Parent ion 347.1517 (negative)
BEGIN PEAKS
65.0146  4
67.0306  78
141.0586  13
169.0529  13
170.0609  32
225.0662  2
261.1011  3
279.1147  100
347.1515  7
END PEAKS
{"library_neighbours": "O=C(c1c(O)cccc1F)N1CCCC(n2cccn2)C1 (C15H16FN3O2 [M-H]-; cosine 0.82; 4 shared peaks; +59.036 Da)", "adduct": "[M-H]-", "neutral_mass": "348.1586", "formula": "C20H20N4O2", "fragments": "279.1147 C17H15N2O2-, 261.1011 C17H13N2O-, 170.0609 C11H8NO-, 141.0586 C10H7N-, 67.0306 C3H3N2-, 65.0146 C3HN2-", "smiles": "O=C(c1ccc(-c2ccccc2)[nH]c1=O)N1CCCC(n2cccn2)C1", "instrument": "Bruker timsTOF Pro 2", "collision_energy": "40 eV", "ccs": "186.7"}
